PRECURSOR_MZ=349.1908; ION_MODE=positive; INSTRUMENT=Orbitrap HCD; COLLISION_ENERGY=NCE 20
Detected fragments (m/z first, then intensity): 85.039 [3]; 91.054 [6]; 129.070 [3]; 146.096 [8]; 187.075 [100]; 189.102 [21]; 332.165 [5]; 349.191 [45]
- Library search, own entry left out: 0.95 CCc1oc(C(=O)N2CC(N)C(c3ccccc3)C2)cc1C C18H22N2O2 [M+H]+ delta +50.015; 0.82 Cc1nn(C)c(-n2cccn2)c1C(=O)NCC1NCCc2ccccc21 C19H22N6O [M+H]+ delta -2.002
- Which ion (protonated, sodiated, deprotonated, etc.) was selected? [M+H]+
- Neutral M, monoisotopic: 348.1838
- Empirical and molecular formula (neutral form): C22H24N2O2
- Precursor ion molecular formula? C22H25N2O2+
- Identified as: (3S,4R)-4-phenyl-1-(3,4,7-trimethyl-1-benzofuran-2-carbonyl)pyrrolidin-3-amine
- Structure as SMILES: Cc1ccc(C)c2c(C)c(C(=O)N3CC(N)C(c4ccccc4)C3)oc12
